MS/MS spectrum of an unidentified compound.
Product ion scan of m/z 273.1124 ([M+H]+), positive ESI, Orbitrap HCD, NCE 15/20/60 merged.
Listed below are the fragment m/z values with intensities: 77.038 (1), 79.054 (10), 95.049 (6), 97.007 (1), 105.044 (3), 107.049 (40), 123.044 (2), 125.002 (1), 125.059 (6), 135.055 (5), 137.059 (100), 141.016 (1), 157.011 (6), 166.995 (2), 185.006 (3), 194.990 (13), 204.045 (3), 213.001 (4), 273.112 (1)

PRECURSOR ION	C16H17O4+
DIAGNOSTIC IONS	107.049 = hydroxybenzyl
FORMULA	C16H16O4
CLASS	Linear 1,3-diarylpropanoids
GROUPS	ketone; phenol; methoxy; benzene ring
NAME	Loureirin C
SMILES	COc1cc(O)ccc1CCC(=O)c1ccc(O)cc1
